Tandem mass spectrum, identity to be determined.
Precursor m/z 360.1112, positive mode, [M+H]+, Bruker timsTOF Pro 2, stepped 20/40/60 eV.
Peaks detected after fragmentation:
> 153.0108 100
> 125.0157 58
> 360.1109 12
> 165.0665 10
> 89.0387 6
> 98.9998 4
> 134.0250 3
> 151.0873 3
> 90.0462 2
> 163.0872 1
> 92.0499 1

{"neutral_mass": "359.1037", "precursor_ion": "C18H19ClN3O3+", "fragments": "165.0665 C8H9N2O2+; 153.0108 C8H6ClO+; 134.0250 C7H4NO2+; 125.0157 C7H6Cl+; 89.0387 C7H5+", "diagnostic_ions": "125.0157 = chlorobenzyl", "formula": "C18H18ClN3O3", "groups": "amide, benzene ring, pyrrolidine, aryl chloride", "smiles": "CNC(=O)c1ncoc1C1C2CC1N(C(=O)c1cc(Cl)ccc1C)C2"}
